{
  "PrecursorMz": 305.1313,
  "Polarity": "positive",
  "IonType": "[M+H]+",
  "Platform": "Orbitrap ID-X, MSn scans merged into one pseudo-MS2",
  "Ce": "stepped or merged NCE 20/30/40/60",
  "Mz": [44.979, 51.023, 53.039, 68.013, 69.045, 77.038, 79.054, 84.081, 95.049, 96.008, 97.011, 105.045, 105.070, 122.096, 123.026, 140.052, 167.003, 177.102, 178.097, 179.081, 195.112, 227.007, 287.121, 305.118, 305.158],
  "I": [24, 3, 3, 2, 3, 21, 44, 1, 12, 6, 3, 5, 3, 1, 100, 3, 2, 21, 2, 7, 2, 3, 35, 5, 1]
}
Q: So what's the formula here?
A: C16H20N2O2S
Q: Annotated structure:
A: O=C(NCCc1ccccc1)NCCC(O)c1ccsc1
